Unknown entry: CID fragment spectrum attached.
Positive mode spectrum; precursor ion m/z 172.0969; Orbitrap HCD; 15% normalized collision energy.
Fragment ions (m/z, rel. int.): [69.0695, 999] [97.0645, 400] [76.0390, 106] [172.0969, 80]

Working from [M+H]+: M = 172.0969 - 1.0073 = 171.0896 Da.
Restricting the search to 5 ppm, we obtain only C8H13NO3 (deviation +0.5 ppm, RDBE 3).
Breaking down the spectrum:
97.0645 C6H9O+, loss of glycine (C2H5NO2)
76.0390 C2H6NO2+, loss of C6H8O
69.0695 C5H9+, loss of C3H5NO3
Matched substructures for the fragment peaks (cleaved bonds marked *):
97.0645 *C(=O)C1CCCC1
76.0390 *NCC(=O)O
69.0695 *C1CCCC1
The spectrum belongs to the C8H13NO3 compound O=C(O)CNC(=O)C1CCCC1.
